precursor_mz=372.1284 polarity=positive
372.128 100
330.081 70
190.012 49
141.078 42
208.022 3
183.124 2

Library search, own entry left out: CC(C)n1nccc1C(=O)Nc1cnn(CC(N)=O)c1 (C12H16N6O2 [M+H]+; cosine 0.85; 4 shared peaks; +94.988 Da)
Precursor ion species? [M+H]+
Formulas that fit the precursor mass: C18H18FN5OS (-1.3 ppm), C15H16F3N5O3 (+1.6 ppm), C10H17ClF3N9O (+3.9 ppm), C13H15F6N5O (+8.2 ppm), C18H13N9O (-8.6 ppm); 99 CHNOPSFCl formulas within 10 ppm
What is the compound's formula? C15H16F3N5O3
Top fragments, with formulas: 330.081 C12H11F3N5O3+, 190.012 C7H3F3NO2+, 141.078 C5H9N4O+
Which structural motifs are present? amide, pyridine, trifluoromethyl
Any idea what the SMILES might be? CC(C)Oc1nc(C(F)(F)F)ccc1C(=O)N1CCn2c(n[nH]c2=O)C1
Instrument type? Bruker timsTOF Pro 2
Energy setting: 20 eV
CCS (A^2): 185.2
